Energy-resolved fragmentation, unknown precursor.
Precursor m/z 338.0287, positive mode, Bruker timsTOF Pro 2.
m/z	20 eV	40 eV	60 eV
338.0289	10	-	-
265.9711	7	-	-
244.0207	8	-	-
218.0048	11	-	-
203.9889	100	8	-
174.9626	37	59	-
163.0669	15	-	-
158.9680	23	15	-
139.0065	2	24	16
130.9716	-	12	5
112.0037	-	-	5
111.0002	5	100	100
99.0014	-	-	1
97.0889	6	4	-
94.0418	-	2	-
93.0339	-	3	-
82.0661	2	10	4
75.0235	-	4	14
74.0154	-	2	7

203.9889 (C7H7ClNO2S+) is most intense at low collision energy but is overtaken by 111.0002 (C6H4Cl+) at high collision energy.
What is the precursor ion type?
[M+H]+
Formula:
C12H16ClNO4S2
Please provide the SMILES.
CC1(C)CS(=O)(=O)CCN1S(=O)(=O)c1ccccc1Cl
